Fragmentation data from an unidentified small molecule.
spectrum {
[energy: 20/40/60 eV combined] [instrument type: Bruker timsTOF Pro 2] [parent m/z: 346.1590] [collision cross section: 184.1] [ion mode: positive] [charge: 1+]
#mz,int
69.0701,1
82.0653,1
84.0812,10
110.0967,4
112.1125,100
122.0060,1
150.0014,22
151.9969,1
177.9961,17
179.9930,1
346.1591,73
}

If [M+H]+ is correct, the neutral compound is 346.1590 - 1.0073 = 345.1517 Da.
Of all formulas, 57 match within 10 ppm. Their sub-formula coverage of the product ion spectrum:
C15H24FN3O3S -1.5 ppm, 88%
C12H22F3N3O5 +1.6 ppm, 98%
C18H23N3O2S +1.8 ppm, 99%
C13H24ClN7S +4.3 ppm, 88%
Most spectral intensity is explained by C18H23N3O2S; it sits at +1.8 ppm with RDBE 9.
Annotated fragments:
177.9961 C8H4NO2S+, loss of C10H20N2
150.0014 C7H4NOS+, loss of C11H20N2O
112.1125 C7H14N+, loss of C11H10N2O2S
110.0967 C7H12N+, loss of C11H12N2O2S
84.0812 C5H10N+, loss of C13H14N2O2S; tetrahydropyridinium (piperidine type)
Substructures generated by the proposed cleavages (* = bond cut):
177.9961 *C(=O)c1cnc(-c2ccco2)s1
150.0014 *c1cnc(-c2ccco2)s1
112.1125 *C1CCN(CC)CC1
110.0967 *C1CCN(CC)CC1
Solution: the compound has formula C18H23N3O2S and SMILES CCN1CCC(N(C(=O)c2cnc(-c3ccco3)s2)C2CC2)CC1.
